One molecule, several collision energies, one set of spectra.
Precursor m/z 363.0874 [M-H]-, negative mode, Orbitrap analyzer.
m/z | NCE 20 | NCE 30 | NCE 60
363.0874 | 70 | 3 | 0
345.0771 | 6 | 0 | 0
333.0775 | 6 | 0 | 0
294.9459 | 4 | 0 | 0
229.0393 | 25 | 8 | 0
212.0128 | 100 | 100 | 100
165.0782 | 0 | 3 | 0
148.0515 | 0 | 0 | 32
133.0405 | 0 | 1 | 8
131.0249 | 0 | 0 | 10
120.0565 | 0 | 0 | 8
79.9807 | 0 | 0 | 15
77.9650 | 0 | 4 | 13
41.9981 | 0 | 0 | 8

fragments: 229.0393 C7H9N4O3S-; 212.0128 C7H6N3O3S-; 148.0515 C7H6N3O-; 79.9807 H2NO2S-; 77.9650 NO2S-
formula: C14H16N6O4S
smiles: c12cc(S(=O)(=O)NCc3nc(C4CCCO4)n[nH]3)ccc1[nH]c(=O)[nH]2
